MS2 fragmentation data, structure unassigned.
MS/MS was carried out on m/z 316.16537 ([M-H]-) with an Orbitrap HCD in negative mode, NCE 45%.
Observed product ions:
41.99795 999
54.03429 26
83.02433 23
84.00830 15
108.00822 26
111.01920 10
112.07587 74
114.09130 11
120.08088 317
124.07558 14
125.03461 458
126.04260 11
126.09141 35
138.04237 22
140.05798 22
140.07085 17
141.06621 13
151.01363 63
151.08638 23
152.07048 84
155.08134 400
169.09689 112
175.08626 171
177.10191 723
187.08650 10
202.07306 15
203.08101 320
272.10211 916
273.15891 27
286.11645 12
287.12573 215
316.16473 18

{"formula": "C17H23N3O3", "smiles": "CCC1(CC)NC(=O)N(CC(=O)Nc2cc(C)cc(C)c2)C1=O", "name": "2-(4,4-diethyl-2,5-dioxoimidazolidin-1-yl)-N-(3,5-dimethylphenyl)acetamide"}
